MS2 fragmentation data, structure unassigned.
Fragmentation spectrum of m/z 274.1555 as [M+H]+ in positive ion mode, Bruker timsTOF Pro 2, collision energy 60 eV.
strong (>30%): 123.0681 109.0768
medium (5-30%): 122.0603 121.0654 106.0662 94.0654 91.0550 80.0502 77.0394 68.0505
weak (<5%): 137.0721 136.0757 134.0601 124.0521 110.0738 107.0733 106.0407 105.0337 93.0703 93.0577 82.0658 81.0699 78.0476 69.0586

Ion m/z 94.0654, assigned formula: C6H8N+. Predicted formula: C15H19N3O2. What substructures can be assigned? amide, phenol, benzene ring, pyrazole. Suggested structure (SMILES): Cc1cc(C)c(NC(=O)Cc2c(C)n[nH]c2C)cc1O.
